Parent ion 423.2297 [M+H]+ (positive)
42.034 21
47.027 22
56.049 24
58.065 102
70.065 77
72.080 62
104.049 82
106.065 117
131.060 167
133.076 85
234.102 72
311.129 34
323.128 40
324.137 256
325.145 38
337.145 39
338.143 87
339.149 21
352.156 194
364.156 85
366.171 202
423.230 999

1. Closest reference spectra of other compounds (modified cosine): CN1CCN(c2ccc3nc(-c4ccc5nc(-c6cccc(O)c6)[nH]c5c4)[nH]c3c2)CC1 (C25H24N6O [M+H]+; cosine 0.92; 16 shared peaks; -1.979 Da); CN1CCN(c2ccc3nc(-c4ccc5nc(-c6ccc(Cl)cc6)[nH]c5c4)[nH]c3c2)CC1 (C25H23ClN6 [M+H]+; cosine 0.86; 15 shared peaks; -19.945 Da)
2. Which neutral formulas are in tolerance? C19H32F2N2O6 (-1.0 ppm), C15H28F6N6O (-1.1 ppm), C26H26N6 (+1.3 ppm), C17H35ClN6O2S (-1.5 ppm), C16H33F3N2O7 (-3.7 ppm); 49 CHNOPSFCl formulas within 5 ppm
3. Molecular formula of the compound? C26H26N6
4. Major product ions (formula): 366.171 C23H20N5+; 364.156 C23H18N5+; 352.156 C22H18N5+; 324.137 C21H16N4+; 323.128 C21H15N4+; 72.080 C4H10N+; 70.065 C4H8N+; 58.065 C3H8N+
5. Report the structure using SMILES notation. Cc1ccc(-c2nc3ccc(-c4nc5ccc(N6CCN(C)CC6)cc5[nH]4)cc3[nH]2)cc1
6. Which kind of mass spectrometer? Orbitrap ID-X
7. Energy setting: NCE 20/60/75 merged
